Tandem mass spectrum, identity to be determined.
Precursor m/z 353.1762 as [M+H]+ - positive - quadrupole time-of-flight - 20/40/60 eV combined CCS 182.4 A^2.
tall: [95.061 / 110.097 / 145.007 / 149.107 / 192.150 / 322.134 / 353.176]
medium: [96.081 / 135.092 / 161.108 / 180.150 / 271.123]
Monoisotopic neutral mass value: 352.1681. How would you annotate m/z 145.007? C4H5N2O2S+. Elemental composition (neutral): C15H24N6O2S. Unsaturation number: 7. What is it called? 1-methyl-N-{[(2R,3S)-1-methyl-2-(1-methyl-1H-pyrazol-5-yl)piperidin-3-yl]methyl}-1H-pyrazole-4-sulfonamide. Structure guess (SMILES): CN1CCCC(CNS(=O)(=O)c2cnn(C)c2)C1c1ccnn1C.
